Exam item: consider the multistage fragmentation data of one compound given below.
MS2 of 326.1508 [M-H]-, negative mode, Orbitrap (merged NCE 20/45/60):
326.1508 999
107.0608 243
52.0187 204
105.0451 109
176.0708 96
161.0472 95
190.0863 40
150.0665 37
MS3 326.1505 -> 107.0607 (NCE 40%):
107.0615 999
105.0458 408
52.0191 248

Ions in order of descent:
C18H20N3O3- -(C12H13NO3)-> C6H7N2-
Give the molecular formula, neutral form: C18H21N3O3
Please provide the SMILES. COc1cc2c(cc1OC)C(NC(=O)c1n[nH]c3c1CCC3)CC2
What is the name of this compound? N-(5,6-dimethoxy-2,3-dihydro-1H-inden-1-yl)-1,4,5,6-tetrahydrocyclopenta[c]pyrazole-3-carboxamide
